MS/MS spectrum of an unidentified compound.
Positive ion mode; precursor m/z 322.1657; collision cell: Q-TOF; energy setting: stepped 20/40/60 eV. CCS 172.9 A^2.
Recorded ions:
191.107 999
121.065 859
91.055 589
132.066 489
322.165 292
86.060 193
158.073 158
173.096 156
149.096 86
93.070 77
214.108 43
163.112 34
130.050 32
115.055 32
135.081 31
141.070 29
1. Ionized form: [M+H]+
2. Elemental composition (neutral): C17H23NO5
3. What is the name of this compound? 4-[4-(2-methoxyphenyl)-3-methylbutanoyl]morpholine-2-carboxylic acid
4. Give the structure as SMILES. COc1ccccc1CC(C)CC(=O)N1CCOC(C(=O)O)C1
